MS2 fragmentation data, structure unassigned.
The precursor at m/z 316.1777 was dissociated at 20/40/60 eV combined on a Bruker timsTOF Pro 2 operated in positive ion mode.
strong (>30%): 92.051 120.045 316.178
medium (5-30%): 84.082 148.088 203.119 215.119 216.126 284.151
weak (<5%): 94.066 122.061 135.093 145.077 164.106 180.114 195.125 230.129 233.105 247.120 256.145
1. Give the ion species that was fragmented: [M+H]+
2. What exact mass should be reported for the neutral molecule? 315.1695
3. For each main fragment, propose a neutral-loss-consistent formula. 284.151 C15H18N5O+; 120.045 C7H6NO+; 92.051 C6H6N+
4. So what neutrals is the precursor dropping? CH4O (methanol) to 284.151
5. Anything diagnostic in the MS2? 84.082 = tetrahydropyridinium (piperidine type)
6. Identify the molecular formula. C16H21N5O2
7. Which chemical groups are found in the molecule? amide, methoxy, pyridine, piperidine
8. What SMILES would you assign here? COCc1n[nH]c(C2CCCCN2C(=O)c2ccc(C)nc2)n1
